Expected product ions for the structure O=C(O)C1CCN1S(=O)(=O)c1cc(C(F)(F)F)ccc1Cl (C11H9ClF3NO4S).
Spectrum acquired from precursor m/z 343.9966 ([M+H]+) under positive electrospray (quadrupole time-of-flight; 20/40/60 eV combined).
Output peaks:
144.0188 <8%>
178.9877 <100%>
206.9946 <14%>
226.9549 <4%>
242.9499 <15%>
297.9918 <60%>
299.9814 <3%>
